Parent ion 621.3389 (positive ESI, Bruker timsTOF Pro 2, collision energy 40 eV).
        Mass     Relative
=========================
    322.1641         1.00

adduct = [2M+Na]+
formula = C16H21N5O
fragments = 322.1641 C16H21N5NaO+
